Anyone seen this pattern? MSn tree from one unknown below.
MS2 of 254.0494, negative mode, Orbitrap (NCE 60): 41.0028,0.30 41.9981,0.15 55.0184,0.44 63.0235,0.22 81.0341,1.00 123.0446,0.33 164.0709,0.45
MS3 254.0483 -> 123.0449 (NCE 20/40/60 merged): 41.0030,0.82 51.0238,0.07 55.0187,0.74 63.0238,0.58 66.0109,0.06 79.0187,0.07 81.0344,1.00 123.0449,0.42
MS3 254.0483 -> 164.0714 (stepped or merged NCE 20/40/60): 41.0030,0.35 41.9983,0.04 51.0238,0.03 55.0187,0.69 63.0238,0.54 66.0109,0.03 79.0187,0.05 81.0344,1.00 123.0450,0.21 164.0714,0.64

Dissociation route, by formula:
C11H12NO4S- -(C2H2O2S)-> C9H10NO2-
Question: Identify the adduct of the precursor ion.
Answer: [M-H]-
Question: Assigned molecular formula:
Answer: C11H13NO4S
Question: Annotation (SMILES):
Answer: Cc1ccoc1C(=O)NC1(C(=O)O)CCSC1
